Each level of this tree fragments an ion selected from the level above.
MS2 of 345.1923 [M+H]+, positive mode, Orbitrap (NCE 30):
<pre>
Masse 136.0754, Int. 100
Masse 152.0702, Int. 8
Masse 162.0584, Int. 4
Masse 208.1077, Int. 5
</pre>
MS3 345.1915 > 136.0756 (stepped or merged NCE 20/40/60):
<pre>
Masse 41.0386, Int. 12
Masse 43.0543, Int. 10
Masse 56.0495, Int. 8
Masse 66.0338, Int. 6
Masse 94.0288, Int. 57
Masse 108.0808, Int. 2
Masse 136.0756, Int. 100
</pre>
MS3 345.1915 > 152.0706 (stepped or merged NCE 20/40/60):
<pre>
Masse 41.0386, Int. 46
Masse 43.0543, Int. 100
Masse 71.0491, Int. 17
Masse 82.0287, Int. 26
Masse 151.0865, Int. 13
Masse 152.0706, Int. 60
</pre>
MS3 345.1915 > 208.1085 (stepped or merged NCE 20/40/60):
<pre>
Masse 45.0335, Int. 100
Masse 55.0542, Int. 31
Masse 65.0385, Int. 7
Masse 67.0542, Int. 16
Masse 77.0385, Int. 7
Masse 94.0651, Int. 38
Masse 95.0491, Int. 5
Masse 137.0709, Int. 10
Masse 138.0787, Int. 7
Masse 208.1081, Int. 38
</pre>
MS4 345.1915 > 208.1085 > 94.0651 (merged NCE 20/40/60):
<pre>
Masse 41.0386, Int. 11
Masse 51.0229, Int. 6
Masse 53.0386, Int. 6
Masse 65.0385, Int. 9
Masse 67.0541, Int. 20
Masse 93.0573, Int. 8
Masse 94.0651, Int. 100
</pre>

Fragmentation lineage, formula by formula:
C18H25N4O3+ -(C10H15N3O2)-> C8H10NO+
C18H25N4O3+ -(C10H15N3O)-> C8H10NO2+
C18H25N4O3+ -(C8H11NO)-> C10H14N3O2+ -(C4H6N2O2)-> C6H8N+
Formula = C18H24N4O3
Smiles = CCCn1cccc1C(=O)N1CCC2CCC21c1nnc(COC)o1
